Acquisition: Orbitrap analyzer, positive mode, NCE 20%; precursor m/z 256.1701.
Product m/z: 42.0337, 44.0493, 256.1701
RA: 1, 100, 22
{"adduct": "[M+H]+", "formula": "C17H21NO"}
